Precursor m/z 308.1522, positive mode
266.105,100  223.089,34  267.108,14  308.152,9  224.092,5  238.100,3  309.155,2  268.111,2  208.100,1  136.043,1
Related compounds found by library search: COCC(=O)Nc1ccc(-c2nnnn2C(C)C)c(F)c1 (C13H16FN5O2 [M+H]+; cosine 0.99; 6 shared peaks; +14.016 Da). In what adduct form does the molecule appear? [M+H]+. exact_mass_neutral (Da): 307.1445. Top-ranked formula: C14H18FN5O2. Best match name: 2-ethoxy-N-{3-fluoro-4-[1-(propan-2-yl)-1H-1,2,3,4-tetrazol-5-yl]phenyl}acetamide. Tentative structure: CCOCC(=O)Nc1ccc(-c2nnnn2C(C)C)c(F)c1. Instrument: Bruker timsTOF Pro 2. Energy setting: 20 eV. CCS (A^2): 175.2.
